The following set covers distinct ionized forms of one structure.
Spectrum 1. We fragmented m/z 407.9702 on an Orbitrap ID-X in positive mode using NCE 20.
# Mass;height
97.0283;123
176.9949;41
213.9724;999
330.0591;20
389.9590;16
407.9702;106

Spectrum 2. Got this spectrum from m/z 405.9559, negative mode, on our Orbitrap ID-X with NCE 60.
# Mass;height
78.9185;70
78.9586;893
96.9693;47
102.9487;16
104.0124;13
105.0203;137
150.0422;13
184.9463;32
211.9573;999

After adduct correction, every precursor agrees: 406.9629 from 407.9702 as [M+H]+, 406.9632 from 405.9559 as [M-H]-.
Chemical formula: C10H11BrN5O6P. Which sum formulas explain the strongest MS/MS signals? from the [M-H]- precursor, 211.9573 C5H3BrN5-; 96.9693 H2O4P-; 78.9586 O3P-; 78.9185 Br-. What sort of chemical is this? Cyclic purine nucleotides. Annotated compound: 8-Br-cAMP. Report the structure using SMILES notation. Nc1ncnc2c1nc(Br)n2C1OC2COP(=O)(O)OC2C1O.
